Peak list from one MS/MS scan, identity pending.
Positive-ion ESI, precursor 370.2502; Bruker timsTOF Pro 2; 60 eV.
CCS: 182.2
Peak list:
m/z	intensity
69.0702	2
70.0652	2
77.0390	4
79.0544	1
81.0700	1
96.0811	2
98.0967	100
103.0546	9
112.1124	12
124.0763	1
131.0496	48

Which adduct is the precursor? [M+H]+
State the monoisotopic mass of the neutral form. 369.2416
Which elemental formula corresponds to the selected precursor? C22H32N3O2+
Give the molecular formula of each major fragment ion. 131.0496 C9H7O+; 112.1124 C7H14N+; 103.0546 C8H7+; 98.0967 C6H12N+; 77.0390 C6H5+
Fragment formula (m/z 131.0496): C9H7O+
Interpret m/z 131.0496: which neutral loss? C13H25N3O
Which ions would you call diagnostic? 77.0390 = phenyl
Proposed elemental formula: C22H31N3O2
Determine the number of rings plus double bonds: 9
Which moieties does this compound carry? tertiary amine; urea; benzene ring; piperidine; furan
Structure, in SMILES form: O=C(NCc1coc2ccccc12)N1CCC(CN2CCCCCC2)CC1
Name: 4-[(azepan-1-yl)methyl]-N-[(1-benzofuran-3-yl)methyl]piperidine-1-carboxamide
